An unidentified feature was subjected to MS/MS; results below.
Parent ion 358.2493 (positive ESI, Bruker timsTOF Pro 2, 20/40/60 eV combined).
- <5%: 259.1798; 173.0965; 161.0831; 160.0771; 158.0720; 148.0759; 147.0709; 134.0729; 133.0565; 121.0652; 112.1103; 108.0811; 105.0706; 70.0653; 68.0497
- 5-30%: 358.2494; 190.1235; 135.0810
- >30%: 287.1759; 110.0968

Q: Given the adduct [M+H]+, what is the neutral mass? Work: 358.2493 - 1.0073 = 357.2420 Da.
Taking C21H31N3O2 from the 22 candidates at 10 ppm (+1.1 ppm error, RDBE 8).
The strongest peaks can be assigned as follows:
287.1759 C17H23N2O2+, loss of pyrrolidine (C4H9N)
190.1235 C12H16NO+, loss of C9H16N2O
135.0810 C9H11O+, loss of C12H21N3O
121.0652 C8H9O+, loss of C13H23N3O
110.0968 C7H12N+, loss of C14H20N2O2
Bond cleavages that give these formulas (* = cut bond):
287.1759 *C(CNC(=O)C1CCCN1C1CC1)c1ccc(OC)cc1
190.1235 *C(c1ccc(OC)cc1)N1CCCC1
135.0810 *CC(*)c1ccc(OC)cc1
121.0652 *C(*)c1ccc(OC)cc1
In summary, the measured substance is N(CC(c1ccc(OC)cc1)N1CCCC1)C(=O)C1CCCN1C1CC1, of composition C21H31N3O2.
